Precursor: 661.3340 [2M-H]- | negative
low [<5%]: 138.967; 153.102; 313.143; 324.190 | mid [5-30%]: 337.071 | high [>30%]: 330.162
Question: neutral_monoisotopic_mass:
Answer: 331.1696
Question: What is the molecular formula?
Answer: C18H22FN3O2
Question: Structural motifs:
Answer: carboxylic acid; tertiary amine; benzene ring; pyrrolidine; pyrazole; aryl fluoride
Question: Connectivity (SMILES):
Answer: Cc1ccc(F)cc1CN1CC(C(=O)O)C(c2cnn(C)c2C)C1
Question: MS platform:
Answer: Bruker timsTOF Pro 2
Question: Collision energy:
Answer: stepped 20/40/60 eV
Question: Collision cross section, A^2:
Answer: 254.9
